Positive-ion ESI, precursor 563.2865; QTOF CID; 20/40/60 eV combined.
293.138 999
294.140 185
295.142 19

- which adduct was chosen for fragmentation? [2M+Na]+
- Molecular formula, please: C15H18N4O
- Assign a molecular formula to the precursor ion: C30H36N8NaO2+
- Fragment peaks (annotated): 293.138 C15H18N4NaO+
